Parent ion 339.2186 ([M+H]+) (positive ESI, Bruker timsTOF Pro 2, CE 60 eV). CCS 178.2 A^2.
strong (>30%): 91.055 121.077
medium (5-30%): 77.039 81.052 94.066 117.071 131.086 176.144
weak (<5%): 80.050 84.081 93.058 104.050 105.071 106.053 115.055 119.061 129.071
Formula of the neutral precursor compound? C20H26N4O. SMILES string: O=C(NC1CCc2cn[nH]c2C1)N1CCC(Cc2ccccc2)CC1.
